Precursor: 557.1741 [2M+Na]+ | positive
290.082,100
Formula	C13H17NO3S
Fragments	290.082 C13H17NNaO3S+
Instrument	Bruker timsTOF Pro 2
Collision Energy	40 eV
Ccs	213.9
